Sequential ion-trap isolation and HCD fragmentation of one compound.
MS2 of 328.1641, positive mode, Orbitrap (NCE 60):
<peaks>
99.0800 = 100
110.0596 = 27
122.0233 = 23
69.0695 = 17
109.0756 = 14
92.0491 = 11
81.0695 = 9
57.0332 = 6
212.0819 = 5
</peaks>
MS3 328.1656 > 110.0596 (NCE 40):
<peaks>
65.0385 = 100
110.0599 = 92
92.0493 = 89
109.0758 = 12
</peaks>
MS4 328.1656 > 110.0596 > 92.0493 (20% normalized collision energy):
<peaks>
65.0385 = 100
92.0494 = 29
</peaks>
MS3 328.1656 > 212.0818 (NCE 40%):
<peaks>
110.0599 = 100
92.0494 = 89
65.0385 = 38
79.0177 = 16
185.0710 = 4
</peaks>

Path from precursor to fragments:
C18H22N3O3+ -(C12H14N2O2)-> C6H8NO+ -(H2O)-> C6H6N+
C18H22N3O3+ -(C6H12O2)-> C12H10N3O+
adduct	[M+H]+
formula	C18H21N3O3
smiles	c1ccc(NC(=O)c2ccc(OCC3CCOCC3)nc2)nc1C
